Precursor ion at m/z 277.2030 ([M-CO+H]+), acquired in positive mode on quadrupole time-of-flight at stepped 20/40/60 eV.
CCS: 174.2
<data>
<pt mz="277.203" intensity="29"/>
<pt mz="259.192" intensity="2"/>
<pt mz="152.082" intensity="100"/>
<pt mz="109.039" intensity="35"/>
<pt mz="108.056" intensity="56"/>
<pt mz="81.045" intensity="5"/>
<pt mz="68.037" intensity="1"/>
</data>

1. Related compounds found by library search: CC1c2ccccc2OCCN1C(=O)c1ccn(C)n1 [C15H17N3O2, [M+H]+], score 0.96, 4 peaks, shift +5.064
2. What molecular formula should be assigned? C16H24N4O2
3. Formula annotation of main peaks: 152.082 C7H10N3O+, 109.039 C5H5N2O+, 108.056 C5H6N3+, 81.045 C4H5N2+
4. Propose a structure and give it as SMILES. N1(C(=O)c2c[nH]c(C)n2)CCNC(=O)C1CC1CCCCC1
